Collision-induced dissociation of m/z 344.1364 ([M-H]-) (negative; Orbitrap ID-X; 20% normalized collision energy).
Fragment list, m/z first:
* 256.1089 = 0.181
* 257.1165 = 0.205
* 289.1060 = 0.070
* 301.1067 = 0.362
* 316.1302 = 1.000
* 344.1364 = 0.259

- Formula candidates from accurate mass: C16H19N5O4 (-0.1 ppm), C15H27Cl2F2NO (-0.3 ppm), C16H25ClFN3S (-1.4 ppm), C18H26Cl2FN (+3.0 ppm), C11H28ClN5OS2 (+3.8 ppm); 29 CHNOPSFCl formulas within 5 ppm
- Give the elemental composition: C16H19N5O4
- Molecular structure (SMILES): COc1ccc(C(=O)NC2CCC(C(=O)O)CC2)cc1-n1cnnn1
